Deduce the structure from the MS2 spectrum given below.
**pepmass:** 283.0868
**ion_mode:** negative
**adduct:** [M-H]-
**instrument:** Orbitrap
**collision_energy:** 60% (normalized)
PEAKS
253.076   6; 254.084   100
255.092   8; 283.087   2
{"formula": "C19H12N2O", "groups": "aldehyde, benzene ring, indole", "smiles": "O=Cc1c2[nH]c3ccccc3c2cc2[nH]c3ccccc3c12", "name": "FICZ"}
